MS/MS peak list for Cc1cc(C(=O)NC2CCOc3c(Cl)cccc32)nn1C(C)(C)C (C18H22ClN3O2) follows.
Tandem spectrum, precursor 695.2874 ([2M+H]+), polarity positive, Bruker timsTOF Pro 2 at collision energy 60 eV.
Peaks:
BIG PEAKS (above 30% of base peak): 167.027 [C9H8ClO+]	126.067 [C5H8N3O+]	109.040 [C5H5N2O+]. MID-SIZE PEAKS (5-30%): 182.130 [C9H16N3O+]. SMALL PEAKS (below 5%): 139.032 [C8H8Cl+]	165.103 [C9H13N2O+].
Ion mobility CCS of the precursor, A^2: 266.7
